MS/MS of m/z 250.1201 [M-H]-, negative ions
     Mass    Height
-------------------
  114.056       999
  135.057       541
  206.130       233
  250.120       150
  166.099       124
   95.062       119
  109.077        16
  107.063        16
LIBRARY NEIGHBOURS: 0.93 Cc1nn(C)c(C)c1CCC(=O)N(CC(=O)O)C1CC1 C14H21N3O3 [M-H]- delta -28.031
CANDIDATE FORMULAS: C12H17N3O3 (+1.5 ppm), C9H18FN3O4 (-3.0 ppm), C11H22ClNO3 (-5.8 ppm); 9 CHNOPSFCl formulas within 10 ppm
FORMULA: C12H17N3O3
NEUTRAL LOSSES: CO2 (carbon dioxide) to 206.130
SMILES: Cc1cc(C)n(CC(=O)N(CC(=O)O)C2CC2)n1
INSTRUMENT: Bruker timsTOF Pro 2
COLLISION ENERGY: 20 eV
CCS: 161.6
